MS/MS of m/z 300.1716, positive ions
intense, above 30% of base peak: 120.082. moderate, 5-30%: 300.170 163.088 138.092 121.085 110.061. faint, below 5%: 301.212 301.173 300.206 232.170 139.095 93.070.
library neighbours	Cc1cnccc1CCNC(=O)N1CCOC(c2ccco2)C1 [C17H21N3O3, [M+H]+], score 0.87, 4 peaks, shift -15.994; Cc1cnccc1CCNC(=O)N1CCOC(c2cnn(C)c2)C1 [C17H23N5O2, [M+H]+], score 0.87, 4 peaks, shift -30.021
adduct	[M+H-H2O]+
candidate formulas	C8H25FN7O3P (+2.6 ppm), C17H23N3O3 (+3.0 ppm), C13H27F3NO2P (+5.5 ppm); 23 CHNOPSFCl formulas within 10 ppm
formula	C17H23N3O3
fragments	138.092 C8H12NO+; 120.082 C8H10N+; 110.061 C6H8NO+
smiles	CCc1noc(CC)c1CNC(=O)NCc1ccccc1CO
name	3-[(3,5-diethyl-1,2-oxazol-4-yl)methyl]-1-{[2-(hydroxymethyl)phenyl]methyl}urea
instrument	Bruker timsTOF Pro 2
collision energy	20 eV
ccs	173.2
